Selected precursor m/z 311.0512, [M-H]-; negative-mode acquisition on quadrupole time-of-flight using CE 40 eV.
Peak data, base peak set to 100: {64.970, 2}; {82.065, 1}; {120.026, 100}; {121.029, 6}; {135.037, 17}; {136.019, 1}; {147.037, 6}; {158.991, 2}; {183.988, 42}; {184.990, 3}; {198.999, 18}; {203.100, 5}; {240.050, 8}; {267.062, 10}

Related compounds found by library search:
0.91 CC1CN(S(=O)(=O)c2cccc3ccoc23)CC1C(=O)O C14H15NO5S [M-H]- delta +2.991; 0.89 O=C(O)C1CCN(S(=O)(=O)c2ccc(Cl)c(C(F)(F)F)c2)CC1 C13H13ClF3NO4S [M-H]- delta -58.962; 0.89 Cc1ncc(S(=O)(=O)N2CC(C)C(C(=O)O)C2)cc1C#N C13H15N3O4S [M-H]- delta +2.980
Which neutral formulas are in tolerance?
C13H13FN2O4S (+1.5 ppm), C8H13F5N2O3S (+5.7 ppm), C14H14F2N2S2 (+5.9 ppm), C8H16N4O5S2 (+7.3 ppm), C11H13ClN6OS (+7.9 ppm); 75 CHNOPSFCl formulas within 10 ppm
Assigned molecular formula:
C13H13FN2O4S
What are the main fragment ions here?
267.062 C12H12FN2O2S-, 240.050 C11H11FNO2S-, 198.999 C7H4FN2O2S-, 183.988 C7H3FNO2S-, 120.026 C7H3FN-
In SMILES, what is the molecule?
N#Cc1cc(F)ccc1S(=O)(=O)N1CCC(C)(C(=O)O)C1
Identity:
1-(2-cyano-4-fluorobenzenesulfonyl)-3-methylpyrrolidine-3-carboxylic acid
